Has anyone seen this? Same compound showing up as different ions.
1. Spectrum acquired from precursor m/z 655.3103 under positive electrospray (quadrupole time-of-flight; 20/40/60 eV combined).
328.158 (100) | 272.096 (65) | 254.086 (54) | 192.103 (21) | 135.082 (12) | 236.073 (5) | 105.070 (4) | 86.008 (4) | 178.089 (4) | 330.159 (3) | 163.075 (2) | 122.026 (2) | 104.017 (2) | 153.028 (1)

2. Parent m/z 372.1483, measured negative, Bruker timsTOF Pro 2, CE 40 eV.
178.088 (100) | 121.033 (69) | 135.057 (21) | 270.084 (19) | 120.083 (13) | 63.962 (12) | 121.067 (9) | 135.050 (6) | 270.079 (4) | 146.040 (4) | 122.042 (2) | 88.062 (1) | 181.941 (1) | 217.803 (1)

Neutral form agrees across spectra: 327.1515 from 655.3103 as [2M+H]+, 327.1501 from 372.1483 as [M+HCOO]-.
1. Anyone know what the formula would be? C16H25NO4S
2. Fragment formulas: from the [2M+H]+ precursor, 328.158 C16H26NO4S+; 272.096 C12H18NO4S+; 254.086 C12H16NO3S+; 192.103 C11H14NO2+; 135.082 C9H11O+
3. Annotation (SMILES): Cc1cccc(C)c1OCC(=O)NCCS(=O)(=O)C(C)(C)C
